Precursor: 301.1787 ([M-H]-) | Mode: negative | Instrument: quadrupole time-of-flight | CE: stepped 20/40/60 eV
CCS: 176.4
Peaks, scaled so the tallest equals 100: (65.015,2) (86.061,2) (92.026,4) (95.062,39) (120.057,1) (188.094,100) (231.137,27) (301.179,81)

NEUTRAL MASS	302.1855
CANDIDATE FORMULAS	C15H22N6O (+1.5 ppm), C15H30N2S2 (+3.1 ppm), C20H24F2 (+4.5 ppm), C14H26N2O5 (+6.0 ppm), C17H31ClS (+8.2 ppm); 16 CHNOPSFCl formulas within 10 ppm
FORMULA	C15H22N6O
FRAGMENTS	231.137 C11H15N6-, 188.094 C9H10N5-, 95.062 C5H7N2-
SMILES	Cc1cc(C)n(-c2cncc(NCCNC(=O)C(C)C)n2)n1
